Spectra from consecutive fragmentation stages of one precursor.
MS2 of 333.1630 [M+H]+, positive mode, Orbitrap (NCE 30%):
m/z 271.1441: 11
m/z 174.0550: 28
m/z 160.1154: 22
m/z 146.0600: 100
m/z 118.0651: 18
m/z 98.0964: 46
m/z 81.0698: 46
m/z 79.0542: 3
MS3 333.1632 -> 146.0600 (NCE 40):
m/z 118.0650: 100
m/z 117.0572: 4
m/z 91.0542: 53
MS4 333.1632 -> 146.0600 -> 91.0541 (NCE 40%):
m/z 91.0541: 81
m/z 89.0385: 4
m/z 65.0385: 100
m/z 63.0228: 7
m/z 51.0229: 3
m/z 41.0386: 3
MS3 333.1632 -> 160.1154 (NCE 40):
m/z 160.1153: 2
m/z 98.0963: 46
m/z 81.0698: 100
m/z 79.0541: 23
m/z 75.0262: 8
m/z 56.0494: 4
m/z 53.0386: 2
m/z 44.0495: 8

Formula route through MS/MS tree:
C18H25N2O2S+ -(C9H17NOS)-> C9H8NO+ -(C2HNO)-> C7H7+
C18H25N2O2S+ -(C10H7NO2)-> C8H18NS+
Question: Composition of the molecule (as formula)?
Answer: C18H24N2O2S
Question: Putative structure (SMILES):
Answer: CCSC1CCCCN(C(=O)CN2C(=O)Cc3ccccc32)C1
